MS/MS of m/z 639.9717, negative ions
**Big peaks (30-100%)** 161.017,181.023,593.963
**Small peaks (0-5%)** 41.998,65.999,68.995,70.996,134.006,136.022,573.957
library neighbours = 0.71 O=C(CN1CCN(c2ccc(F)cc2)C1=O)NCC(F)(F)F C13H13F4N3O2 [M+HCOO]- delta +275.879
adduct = [M+HCOO]-
formula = C20H14Cl3F6N3O3S
fragments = 593.963 C20H13Cl3F6N3O3S-; 161.017 C5H3F2N2O2-; 136.022 C7H6NS-; 41.998 CNO-
diagnostic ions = 41.998 = cyanate
smiles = Cc1cc(C2=NOC(c3cc(Cl)c(Cl)c(Cl)c3)(C(F)(F)F)C2)sc1C(=O)NCC(=O)NCC(F)(F)F
name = Lotilaner
instrument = Orbitrap ID-X, MSn scans merged into one pseudo-MS2
collision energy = NCE 15/20/40/60 merged
